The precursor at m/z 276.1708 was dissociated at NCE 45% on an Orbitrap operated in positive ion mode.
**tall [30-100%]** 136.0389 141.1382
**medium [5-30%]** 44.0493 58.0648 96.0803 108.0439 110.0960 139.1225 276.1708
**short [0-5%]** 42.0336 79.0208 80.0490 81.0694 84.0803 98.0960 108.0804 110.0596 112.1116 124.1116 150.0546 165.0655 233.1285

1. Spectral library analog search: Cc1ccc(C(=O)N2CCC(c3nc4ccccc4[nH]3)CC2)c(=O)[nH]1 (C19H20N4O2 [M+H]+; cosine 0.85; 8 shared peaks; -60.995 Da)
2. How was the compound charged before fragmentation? [M+H]+
3. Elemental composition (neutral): C15H21N3O2
4. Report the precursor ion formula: C15H22N3O2+
5. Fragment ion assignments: 141.1382 C8H17N2+; 139.1225 C8H15N2+; 136.0389 C7H6NO2+; 108.0439 C6H6NO+; 44.0493 C2H6N+
6. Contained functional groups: amide, tertiary amine, pyridine, pyrrolidine
7. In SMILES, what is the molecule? CN1CC2CN(C(=O)Cc3cncc(O)c3)CC2(C)C1
